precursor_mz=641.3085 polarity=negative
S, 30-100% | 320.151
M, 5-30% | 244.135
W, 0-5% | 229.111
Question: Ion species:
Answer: [2M-H]-
Question: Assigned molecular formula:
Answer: C17H23NO5
Question: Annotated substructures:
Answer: carboxylic acid; amide; methoxy; benzene ring; piperidine
Question: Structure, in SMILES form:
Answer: COCC1(C(=O)O)CCN(C(=O)C(OC)c2ccccc2)CC1
Question: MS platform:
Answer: Bruker timsTOF Pro 2
Question: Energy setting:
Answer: 20/40/60 eV combined
Question: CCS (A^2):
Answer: 255.7
